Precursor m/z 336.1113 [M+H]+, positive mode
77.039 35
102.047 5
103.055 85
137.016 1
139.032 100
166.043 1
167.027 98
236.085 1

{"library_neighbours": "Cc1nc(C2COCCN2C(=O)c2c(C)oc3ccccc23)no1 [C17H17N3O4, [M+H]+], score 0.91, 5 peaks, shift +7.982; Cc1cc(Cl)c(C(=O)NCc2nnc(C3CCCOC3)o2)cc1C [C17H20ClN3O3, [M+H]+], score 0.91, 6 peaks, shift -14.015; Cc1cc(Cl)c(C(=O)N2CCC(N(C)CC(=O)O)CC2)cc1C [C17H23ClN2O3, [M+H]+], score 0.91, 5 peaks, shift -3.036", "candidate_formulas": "C16H18ClN3O3 (+1.1 ppm), C12H19FN3O5P (-1.8 ppm), C12H19F2N5S2 (-2.9 ppm), C10H19F2NO9 (+3.7 ppm), C11H18FN5O4S (-7.0 ppm); 72 CHNOPSFCl formulas within 10 ppm", "formula": "C16H18ClN3O3", "precursor_ion": "C16H19ClN3O3+", "fragments": "167.027 C9H8ClO+; 139.032 C8H8Cl+; 103.055 C8H7+", "smiles": "Cc1ccc(C(=O)NC2COCC2Oc2cn[nH]c2)c(Cl)c1C", "instrument": "Bruker timsTOF Pro 2", "collision_energy": "60 eV", "ccs": "173.3"}
